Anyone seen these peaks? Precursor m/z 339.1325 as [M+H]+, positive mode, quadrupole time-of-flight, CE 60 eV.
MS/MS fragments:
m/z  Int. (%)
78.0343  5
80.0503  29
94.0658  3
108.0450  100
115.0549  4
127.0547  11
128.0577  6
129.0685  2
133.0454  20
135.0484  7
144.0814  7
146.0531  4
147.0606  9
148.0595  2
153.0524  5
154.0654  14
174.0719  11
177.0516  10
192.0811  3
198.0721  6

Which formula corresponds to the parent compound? C17H17F3N2O2
Structural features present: amide, alcohol, benzene ring, pyrrolidine, trifluoromethyl
Suggested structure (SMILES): Cc1cc[nH]c1C(=O)N1CC(O)CC1c1ccccc1C(F)(F)F
Compound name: 1-(3-methyl-1H-pyrrole-2-carbonyl)-5-[2-(trifluoromethyl)phenyl]pyrrolidin-3-ol
